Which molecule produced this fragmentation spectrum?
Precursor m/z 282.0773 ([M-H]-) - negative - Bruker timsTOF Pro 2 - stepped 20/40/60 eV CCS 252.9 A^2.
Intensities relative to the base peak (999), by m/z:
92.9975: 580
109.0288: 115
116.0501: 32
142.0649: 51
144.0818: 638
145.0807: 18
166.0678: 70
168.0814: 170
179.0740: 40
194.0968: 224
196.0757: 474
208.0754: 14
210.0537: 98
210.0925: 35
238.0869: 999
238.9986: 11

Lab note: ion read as [M-H]-, so M = 282.0773 + 1.0073 = 283.0846 Da.
35 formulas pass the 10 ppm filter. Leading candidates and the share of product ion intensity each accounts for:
C7H15FN5O4P 0.0 ppm, 96%
C16H13NO4 +0.4 ppm, 99%
C7H18N5O3PS -7.8 ppm, 97%
The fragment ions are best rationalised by C16H13NO4 (delta +0.4 ppm, RDBE 11).
Can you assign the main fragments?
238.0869 C15H12NO2-, loss of carbon dioxide (CO2)
210.0537 C13H8NO2-, loss of C3H4O2
196.0757 C13H10NO-, loss of C3H2O3
194.0968 C14H12N-, loss of C2O4
168.0814 C12H10N-, loss of C4H2O4
166.0678 C12H8N-, loss of C4H4O4
144.0818 C10H10N-, loss of C6H2O4
142.0649 C10H8N-, loss of C6H4O4
92.9975 C5HO2-, loss of C11H11NO2
Interpreted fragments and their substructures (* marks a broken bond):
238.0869 *c1ccc(C(=O)N2CC3(CC3)c3ccccc32)o1
144.0818 *N1CC2(CC2)c2ccccc21
142.0649 *N1CC2(CC2)c2ccccc21
It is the C16H13NO4 compound drawn as O=C(O)c1ccc(C(=O)N2CC3(CC3)c3ccccc32)o1.
